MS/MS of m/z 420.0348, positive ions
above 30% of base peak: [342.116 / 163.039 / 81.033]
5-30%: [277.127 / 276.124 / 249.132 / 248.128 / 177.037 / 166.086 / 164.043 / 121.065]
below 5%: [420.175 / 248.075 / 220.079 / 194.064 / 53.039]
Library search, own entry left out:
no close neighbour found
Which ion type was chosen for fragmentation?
[M+H]+
From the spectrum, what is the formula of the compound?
C16H18ClNO6S2
Propose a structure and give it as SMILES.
S(=O)(=O)(Cc1ccco1)C1CCN(S(=O)(=O)c2ccc(OC)c(Cl)c2)C1
MS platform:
Orbitrap ID-X
Collision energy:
NCE 20
